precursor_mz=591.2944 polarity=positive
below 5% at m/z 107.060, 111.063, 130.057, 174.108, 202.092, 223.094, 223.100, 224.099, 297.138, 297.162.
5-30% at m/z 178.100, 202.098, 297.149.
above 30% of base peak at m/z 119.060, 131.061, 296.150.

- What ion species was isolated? [2M+H]+
- Determine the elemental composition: C16H17N5O
- Assigned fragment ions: 296.150 C16H18N5O+; 131.061 C8H7N2+; 119.060 C7H7N2+
- Identify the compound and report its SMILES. CN(C)C(=O)c1ccnc(NCc2cnc3ccccn23)c1
- Which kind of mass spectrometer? Bruker timsTOF Pro 2
- Collision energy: 60 eV
- Collision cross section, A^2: 230.4
